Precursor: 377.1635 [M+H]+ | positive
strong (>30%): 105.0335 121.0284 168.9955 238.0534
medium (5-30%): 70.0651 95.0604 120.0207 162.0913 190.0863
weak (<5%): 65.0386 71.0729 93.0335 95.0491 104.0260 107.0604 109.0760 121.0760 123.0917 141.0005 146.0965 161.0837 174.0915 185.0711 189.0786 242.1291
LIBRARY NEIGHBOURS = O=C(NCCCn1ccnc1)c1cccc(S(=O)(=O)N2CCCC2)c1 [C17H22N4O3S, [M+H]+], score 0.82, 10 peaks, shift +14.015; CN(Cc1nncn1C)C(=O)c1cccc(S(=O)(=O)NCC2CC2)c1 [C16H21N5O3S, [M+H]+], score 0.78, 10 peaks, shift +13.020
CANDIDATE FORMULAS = C18H24N4O3S (-1.8 ppm), C11H30ClN6O2PS (-4.0 ppm), C13H27F3N4OS2 (-4.3 ppm); 51 CHNOPSFCl formulas within 5 ppm
FORMULA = C18H24N4O3S
PRECURSOR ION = C18H25N4O3S+
FRAGMENTS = 238.0534 C11H12NO3S+, 168.9955 C7H5O3S+, 105.0335 C7H5O+
SMILES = Cn1cc(CCCNC(=O)c2cccc(S(=O)(=O)N3CCCC3)c2)cn1
INSTRUMENT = Orbitrap ID-X
COLLISION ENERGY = NCE 45
